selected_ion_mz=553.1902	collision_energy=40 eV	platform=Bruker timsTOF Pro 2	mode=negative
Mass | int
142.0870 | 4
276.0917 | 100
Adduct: [2M-H]-
Formula: C11H19NO5S
Fragments: 276.0917 C11H18NO5S-; 142.0870 C7H12NO2-
Rdbe: 3
Groups: carboxylic acid, sulfonamide
Smiles: C1CC(NS(=O)(=O)C2CCOC2)CCC1C(=O)O
